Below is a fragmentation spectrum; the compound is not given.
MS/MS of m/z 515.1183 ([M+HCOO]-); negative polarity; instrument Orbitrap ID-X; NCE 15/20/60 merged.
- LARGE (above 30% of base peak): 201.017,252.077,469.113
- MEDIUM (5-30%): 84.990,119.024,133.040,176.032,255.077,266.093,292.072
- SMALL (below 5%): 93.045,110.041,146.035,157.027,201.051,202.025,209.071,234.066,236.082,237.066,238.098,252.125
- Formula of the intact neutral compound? C23H17F3N4O4
- Write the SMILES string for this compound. O=C(Cn1c(=O)n(Cc2ccccc2)c(=O)c2ncccc21)Nc1ccc(OC(F)(F)F)cc1
